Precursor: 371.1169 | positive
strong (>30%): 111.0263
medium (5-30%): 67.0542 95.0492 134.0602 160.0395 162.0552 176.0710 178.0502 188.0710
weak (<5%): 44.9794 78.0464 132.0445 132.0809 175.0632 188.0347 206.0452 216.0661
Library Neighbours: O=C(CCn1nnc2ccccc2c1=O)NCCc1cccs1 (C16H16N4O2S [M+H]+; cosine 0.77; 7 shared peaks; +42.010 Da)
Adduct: [M+H]+
Formula: C18H18N4O3S
Fragments: 111.0263 C6H7S+, 95.0492 C6H7O+
Smiles: Cc1c(C(=O)NC(C)c2ccsc2)nnn1-c1ccc2c(c1)OCCO2
Instrument: Orbitrap ID-X
Collision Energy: NCE 60
